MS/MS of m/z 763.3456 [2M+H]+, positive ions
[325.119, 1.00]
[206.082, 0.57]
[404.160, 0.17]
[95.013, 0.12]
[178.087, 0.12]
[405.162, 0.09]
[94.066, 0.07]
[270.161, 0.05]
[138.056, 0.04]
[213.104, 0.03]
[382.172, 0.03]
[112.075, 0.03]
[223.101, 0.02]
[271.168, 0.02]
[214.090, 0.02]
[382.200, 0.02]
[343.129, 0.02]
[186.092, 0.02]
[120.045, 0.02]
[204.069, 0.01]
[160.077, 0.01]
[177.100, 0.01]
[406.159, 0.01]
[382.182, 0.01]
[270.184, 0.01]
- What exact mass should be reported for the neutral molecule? 381.1689
- Top-ranked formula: C21H23N3O4
- What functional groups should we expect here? amide, benzene ring, piperidine, furan
- Output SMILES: O=C(NC1CC1)c1cccc(NC(=O)C2CCCN(C(=O)c3ccco3)C2)c1
- Compound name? N-[3-(cyclopropylcarbamoyl)phenyl]-1-(furan-2-carbonyl)piperidine-3-carboxamide
- Instrument: Bruker timsTOF Pro 2
- Collision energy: 60 eV
- Collision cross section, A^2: 267.3
